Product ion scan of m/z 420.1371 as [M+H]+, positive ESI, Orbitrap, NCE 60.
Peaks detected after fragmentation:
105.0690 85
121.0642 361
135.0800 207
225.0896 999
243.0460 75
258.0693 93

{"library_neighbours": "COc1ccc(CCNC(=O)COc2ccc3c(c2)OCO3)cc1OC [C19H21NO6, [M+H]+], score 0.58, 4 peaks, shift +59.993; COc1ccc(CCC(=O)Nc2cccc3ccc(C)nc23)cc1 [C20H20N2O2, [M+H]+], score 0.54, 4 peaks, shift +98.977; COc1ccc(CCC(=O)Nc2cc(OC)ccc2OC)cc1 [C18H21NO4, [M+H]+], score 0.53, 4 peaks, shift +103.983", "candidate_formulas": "C23H21N3O3S (-1.3 ppm), C11H24F2N7O4PS (-4.3 ppm), C15H19F6N3O4 (+4.4 ppm), C16H28Cl2FNO6 (+4.9 ppm); 93 CHNOPSFCl formulas within 5 ppm", "formula": "C23H21N3O3S", "groups": "amide, lactam, methoxy, benzene ring, pyridine", "smiles": "c1ccc(OC)cc1CCC(=O)Nc1ccc2c(c1)Sc1ncccc1C(=O)N2C"}
